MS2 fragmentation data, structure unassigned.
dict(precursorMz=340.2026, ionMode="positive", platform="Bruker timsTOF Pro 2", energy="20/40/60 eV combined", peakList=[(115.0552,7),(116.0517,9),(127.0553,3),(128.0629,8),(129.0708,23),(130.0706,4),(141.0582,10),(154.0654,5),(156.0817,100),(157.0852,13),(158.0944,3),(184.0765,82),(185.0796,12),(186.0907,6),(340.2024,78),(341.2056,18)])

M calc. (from [M+H]+): 340.2026 - 1.0073 = 339.1953 Da
Only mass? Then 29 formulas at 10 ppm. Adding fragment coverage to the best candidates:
C20H25N3O2 +1.9 ppm, 84%
C10H23F2N9O2 +3.1 ppm, 73%
C13H22FN9O +6.5 ppm, 63%
C15H23F2N7 -8.8 ppm, 80%
C16H21N9 +9.8 ppm, 80%
We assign C20H25N3O2, which fits the MS/MS peaks best (+1.9 ppm; RDBE = 10).
Peak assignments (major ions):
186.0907 C12H12NO+, loss of C8H14N2O
184.0765 C12H10NO+, loss of C8H16N2O
156.0817 C11H10N+, loss of C9H16N2O2
154.0654 C11H8N+, loss of C9H18N2O2
141.0582 C10H7N+, loss of C10H19N2O2
127.0553 C10H7+, loss of C10H19N3O2
Substructures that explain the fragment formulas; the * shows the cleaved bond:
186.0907 *C(=O)c1cc2cc(C)ccc2nc1C
184.0765 *C(=O)c1cc2cc(C)ccc2nc1C
156.0817 *c1cc2cc(C)ccc2nc1C
154.0654 *c1cc2cc(C)ccc2nc1C
Compound: CCC(=O)NC1CCCN(C(=O)c2cc3cc(C)ccc3nc2C)C1; Formula: C20H25N3O2
